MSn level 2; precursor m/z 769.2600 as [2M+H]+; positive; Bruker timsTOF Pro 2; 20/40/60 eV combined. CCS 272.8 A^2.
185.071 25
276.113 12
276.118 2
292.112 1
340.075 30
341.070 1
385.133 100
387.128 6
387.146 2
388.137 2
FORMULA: C19H20N4O3S
RDBE: 12
SMILES: Cc1nc2ccc(C(=O)Nc3ccc(S(=O)(=O)N(C)C)cc3)cc2nc1C
